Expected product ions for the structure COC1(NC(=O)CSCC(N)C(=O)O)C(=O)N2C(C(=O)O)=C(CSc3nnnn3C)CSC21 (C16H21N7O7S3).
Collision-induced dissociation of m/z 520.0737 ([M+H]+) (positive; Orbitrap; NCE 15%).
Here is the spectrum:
161.0381 100 (C5H9N2O2S+), 215.0490 20, 244.0280 4, 282.0370 4, 328.0424 7
